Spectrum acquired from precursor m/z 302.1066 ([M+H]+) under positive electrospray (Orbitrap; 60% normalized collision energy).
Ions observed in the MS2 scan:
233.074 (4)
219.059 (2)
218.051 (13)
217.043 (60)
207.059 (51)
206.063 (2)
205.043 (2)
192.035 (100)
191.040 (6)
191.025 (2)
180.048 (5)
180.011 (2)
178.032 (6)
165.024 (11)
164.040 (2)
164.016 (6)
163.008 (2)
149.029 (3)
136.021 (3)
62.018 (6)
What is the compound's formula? C14H15N5OS. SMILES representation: COc1ccc(C)c2sc(N3CC(n4nccn4)C3)nc12.
